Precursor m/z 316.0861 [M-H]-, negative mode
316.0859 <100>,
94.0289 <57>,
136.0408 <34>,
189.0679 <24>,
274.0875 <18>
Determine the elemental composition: C16H16ClN3O2
Annotate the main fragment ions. 136.0408 C7H6NO2-; 94.0289 C5H4NO-
Compute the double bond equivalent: 10
Putative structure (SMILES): O=C(c1ccc(O)nc1)N1CCN(c2ccccc2Cl)CC1
MS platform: Bruker timsTOF Pro 2
Energy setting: 40 eV
CCS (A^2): 185.0
